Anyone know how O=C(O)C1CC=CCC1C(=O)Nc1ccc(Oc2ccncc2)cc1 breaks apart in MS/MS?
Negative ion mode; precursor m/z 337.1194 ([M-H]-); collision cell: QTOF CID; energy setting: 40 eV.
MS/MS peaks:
[293.1293,45%][C18H17N2O2-] [291.1128,11%][C18H15N2O2-] [289.0987,6%][C18H13N2O2-] [265.0987,7%][C16H13N2O2-] [215.0943,19%][C13H13NO2-] [214.0877,10%][C13H12NO2-] [211.0513,15%][C12H7N2O2-] [185.0719,100%][C11H9N2O-] [184.0644,8%][C11H8N2O-] [158.0608,19%][C10H8NO-] [157.0772,6%][C10H9N2-] [151.0399,40%][C8H7O3-] [143.0611,15%] [134.0241,20%][C7H4NO2-] [133.0293,17%][C8H5O2-] [107.0501,43%][C7H7O-] [107.0376,51%][C6H5NO-] [106.0301,6%][C6H4NO-] [79.0548,7%][C6H7-] [78.0346,9%][C5H4N-]
